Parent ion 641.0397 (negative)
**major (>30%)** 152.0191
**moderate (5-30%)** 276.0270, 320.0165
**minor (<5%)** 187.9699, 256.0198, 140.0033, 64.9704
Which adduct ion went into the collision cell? [2M-H]-. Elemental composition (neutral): C12H13ClFNO4S. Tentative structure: C1C(F)CCN1S(=O)(=O)c1cc(C(=O)O)cc(Cl)c1C. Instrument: Bruker timsTOF Pro 2. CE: 60 eV. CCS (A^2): 231.4.
